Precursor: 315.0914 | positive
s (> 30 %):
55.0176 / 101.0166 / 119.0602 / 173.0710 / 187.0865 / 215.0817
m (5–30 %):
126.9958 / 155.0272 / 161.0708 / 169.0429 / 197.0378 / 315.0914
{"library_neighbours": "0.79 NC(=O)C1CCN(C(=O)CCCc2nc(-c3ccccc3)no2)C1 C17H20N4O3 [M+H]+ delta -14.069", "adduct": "[M+H]+", "neutral_mass": "314.0837", "formula": "C15H14N4O2S", "fragments": "215.0817 C12H11N2O2+; 173.0710 C10H9N2O+; 101.0166 C3H5N2S+", "smiles": "O=C(CCCc1nc(-c2ccccc2)no1)Nc1nccs1", "instrument": "Orbitrap ID-X", "collision_energy": "merged NCE 20/30/60"}
